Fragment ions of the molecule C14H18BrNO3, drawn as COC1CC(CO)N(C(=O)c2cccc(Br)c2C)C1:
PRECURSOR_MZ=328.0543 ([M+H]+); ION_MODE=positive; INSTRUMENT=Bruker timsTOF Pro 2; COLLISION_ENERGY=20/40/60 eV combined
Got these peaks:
strong (>30%): 196.961 [C8H6BrO+] 168.966 [C7H6Br+]
medium (5-30%): 328.055 [C14H19BrNO3+] 310.045 [C14H17BrNO2+] 114.092 [C6H12NO+] 90.047 [C7H6+] 89.039 [C7H5+]
weak (<5%): 82.066 [C5H8N+]
